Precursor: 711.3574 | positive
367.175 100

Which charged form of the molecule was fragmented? [2M+Na]+. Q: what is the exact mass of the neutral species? 344.1848. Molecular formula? C18H24N4O3. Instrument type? Bruker timsTOF Pro 2. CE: 20 eV. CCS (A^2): 269.3.
